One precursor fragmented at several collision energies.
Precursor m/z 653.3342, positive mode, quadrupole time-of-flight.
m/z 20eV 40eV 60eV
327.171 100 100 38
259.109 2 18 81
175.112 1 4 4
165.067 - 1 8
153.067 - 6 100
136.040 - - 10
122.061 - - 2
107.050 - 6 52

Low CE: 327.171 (C19H23N2O3+) most intense. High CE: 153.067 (C7H9N2O2+) most intense.
Question: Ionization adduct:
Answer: [2M+H]+
Question: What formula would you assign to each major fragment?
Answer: 327.171 C19H23N2O3+; 259.109 C14H15N2O3+; 153.067 C7H9N2O2+; 136.040 C7H6NO2+; 107.050 C7H7O+
Question: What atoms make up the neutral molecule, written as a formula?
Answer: C19H22N2O3
Question: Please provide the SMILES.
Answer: Cn1ccc(C(=O)NCc2ccccc2OC2CCCC2)cc1=O
